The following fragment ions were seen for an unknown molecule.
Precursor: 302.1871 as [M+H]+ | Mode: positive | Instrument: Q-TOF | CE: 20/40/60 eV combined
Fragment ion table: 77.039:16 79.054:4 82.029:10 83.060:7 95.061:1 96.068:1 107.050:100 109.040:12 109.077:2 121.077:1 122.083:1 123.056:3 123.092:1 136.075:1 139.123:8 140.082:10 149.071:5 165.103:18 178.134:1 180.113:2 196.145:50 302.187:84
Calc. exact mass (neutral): 301.1790. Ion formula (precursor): C17H24N3O2+. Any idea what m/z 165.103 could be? C9H13N2O+. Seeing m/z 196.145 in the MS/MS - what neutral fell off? C7H6O. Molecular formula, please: C17H23N3O2. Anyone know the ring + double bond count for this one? 8. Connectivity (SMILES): CN(Cc1ccc(O)cc1)C(=O)c1cn(C)nc1C(C)(C)C.
